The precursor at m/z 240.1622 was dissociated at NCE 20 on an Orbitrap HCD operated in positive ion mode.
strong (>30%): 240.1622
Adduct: [M]+
Neutral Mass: 240.1626
Candidate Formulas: C16H20N2 (+0.4 ppm), C6H18F2N8 (+2.1 ppm), C13H21FN2O (-4.3 ppm)
Formula: C16H20N2
